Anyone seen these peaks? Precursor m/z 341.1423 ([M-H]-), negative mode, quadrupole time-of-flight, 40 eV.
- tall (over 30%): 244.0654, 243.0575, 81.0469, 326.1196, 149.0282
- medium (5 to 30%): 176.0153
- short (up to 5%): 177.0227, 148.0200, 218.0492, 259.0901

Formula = C18H19FN4O2
Groups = amide, methoxy, benzene ring, indole, pyrrolidine, pyrazole, aryl fluoride
Smiles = COc1ccc(F)c2[nH]c(C(=O)N3CCC(n4cc(C)cn4)C3)cc12
